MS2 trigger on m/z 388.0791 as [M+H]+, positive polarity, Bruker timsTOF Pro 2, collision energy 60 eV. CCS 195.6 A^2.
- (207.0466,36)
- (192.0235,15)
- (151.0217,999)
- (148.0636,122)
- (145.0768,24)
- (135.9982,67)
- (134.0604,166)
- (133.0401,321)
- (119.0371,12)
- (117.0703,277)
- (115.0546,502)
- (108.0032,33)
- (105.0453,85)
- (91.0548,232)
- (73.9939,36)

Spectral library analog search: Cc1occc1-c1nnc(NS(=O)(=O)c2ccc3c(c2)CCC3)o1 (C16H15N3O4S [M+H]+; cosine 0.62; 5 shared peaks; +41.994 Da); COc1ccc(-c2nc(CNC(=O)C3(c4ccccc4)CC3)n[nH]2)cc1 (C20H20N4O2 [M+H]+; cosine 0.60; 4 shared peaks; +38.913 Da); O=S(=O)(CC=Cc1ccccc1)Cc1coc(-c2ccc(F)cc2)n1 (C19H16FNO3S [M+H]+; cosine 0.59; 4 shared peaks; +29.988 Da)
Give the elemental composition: C18H17N3O3S2
What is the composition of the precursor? C18H18N3O3S2+
Which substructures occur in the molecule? methoxy; sulfonamide; benzene ring
Which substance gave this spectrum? N-[5-(4-methoxyphenyl)-1,3,4-thiadiazol-2-yl]-2,3-dihydro-1H-indene-5-sulfonamide
Structure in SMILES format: COc1ccc(-c2nnc(NS(=O)(=O)c3ccc4c(c3)CCC4)s2)cc1
